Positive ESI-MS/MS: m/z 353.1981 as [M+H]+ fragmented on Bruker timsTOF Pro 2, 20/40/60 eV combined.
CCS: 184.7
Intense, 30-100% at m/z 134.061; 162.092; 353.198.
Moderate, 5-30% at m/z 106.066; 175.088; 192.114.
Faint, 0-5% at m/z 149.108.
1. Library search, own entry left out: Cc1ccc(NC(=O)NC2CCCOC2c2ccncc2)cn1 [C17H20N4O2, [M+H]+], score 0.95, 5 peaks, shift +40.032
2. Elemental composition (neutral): C20H24N4O2
3. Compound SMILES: O=C(Nc1cnc2c(c1)CCCC2)NC1CCCOC1c1ccncc1
